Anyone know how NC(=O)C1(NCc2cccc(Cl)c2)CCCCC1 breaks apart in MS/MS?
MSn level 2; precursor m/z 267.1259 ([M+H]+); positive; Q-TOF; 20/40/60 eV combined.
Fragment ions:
| m/z | relative abundance | annotation |
| ---: | ---: | ---: |
| 89.0389 | 14 | C7H5+ |
| 90.0463 | 5 | C7H6+ |
| 99.0000 | 6 |  |
| 125.0158 | 100 | C7H6Cl+ |
| 222.1052 | 85 | C13H17ClN+ |
| 267.1264 | 4 | C14H20ClN2O+ |
